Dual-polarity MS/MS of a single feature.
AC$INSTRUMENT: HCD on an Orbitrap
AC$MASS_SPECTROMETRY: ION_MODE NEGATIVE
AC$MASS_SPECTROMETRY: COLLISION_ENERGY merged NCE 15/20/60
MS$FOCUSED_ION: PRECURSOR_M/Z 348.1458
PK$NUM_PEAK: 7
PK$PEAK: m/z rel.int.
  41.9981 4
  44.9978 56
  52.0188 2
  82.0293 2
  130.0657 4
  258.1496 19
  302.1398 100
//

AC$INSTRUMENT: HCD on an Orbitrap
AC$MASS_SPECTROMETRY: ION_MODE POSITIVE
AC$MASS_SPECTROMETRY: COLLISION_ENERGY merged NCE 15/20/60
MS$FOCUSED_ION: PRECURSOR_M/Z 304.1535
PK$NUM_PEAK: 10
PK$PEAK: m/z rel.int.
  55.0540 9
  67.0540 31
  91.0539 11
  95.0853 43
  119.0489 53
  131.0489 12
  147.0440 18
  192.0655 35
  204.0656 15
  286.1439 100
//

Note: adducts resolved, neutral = 303.1476 from 348.1458 as [M+HCOO]-, 303.1462 from 304.1535 as [M+H]+.
FORMULA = C17H21NO4
FRAGMENTS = from the [M+HCOO]- precursor, 302.1398 C17H20NO4-, 258.1496 C16H20NO2-, 130.0657 C9H8N-, 44.9978 CHO2-, 41.9981 CNO-
SMILES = O=C1OC(C(=O)NCC2(O)CCCCC2)Cc2ccccc21
